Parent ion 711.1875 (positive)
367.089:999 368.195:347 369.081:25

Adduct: [2M+Na]+
Formula: C18H17FN2O2S
Instrument: Bruker timsTOF Pro 2
Collision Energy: 20/40/60 eV combined
Ccs: 268.5
